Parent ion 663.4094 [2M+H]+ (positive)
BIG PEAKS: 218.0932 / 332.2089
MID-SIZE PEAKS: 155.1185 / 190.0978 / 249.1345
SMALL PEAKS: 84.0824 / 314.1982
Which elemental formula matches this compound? C17H25N5O2
Q: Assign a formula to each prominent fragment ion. 332.2089 C17H26N5O2+; 249.1345 C12H17N4O2+; 218.0932 C11H12N3O2+; 190.0978 C10H12N3O+; 155.1185 C8H15N2O+
Characteristic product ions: 84.0824 = tetrahydropyridinium (piperidine type)
Functional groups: amide; secondary amine; pyridine; piperidine; pyrazole
Output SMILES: Cc1cc(C)c2c(OCC(=O)N(C)C3CCNCC3)nn(C)c2n1
MS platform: Bruker timsTOF Pro 2
Energy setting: stepped 20/40/60 eV
CCS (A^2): 256.2
